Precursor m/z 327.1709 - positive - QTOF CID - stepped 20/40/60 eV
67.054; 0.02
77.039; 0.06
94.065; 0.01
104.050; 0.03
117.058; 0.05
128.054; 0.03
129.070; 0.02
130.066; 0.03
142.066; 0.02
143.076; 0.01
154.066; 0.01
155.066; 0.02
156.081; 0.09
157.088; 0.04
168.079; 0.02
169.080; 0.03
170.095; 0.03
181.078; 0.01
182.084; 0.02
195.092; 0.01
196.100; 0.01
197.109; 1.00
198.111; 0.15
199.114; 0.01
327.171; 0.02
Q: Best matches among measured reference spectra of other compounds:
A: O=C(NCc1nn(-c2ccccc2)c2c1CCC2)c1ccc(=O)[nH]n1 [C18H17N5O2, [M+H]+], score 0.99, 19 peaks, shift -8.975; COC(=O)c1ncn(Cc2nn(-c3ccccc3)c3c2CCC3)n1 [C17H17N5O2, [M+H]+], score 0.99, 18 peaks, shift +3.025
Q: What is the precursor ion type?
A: [M+H]+
Q: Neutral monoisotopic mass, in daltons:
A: 326.1630
Q: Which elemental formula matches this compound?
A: C19H22N2O3
Q: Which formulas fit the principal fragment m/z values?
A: 197.109 C13H13N2+, 77.039 C6H5+
Q: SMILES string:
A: O=C(OCc1nn(-c2ccccc2)c2c1CCC2)C1(O)CCCC1
